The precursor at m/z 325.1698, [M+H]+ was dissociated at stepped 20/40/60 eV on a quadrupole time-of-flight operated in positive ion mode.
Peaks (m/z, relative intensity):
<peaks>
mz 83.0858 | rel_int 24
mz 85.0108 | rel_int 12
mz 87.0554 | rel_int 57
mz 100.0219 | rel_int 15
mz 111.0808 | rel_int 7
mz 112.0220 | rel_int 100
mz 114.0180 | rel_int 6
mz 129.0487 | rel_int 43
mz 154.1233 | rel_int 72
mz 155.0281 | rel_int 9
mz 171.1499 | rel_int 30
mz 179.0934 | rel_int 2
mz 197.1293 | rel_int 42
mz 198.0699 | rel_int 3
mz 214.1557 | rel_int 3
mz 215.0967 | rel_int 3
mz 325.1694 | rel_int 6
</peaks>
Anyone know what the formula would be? C15H24N4O2S. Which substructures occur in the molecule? amide, urea, thiazole. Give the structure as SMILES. Cc1ncsc1CNC(=O)NCCNC(=O)CC1CCCC1.
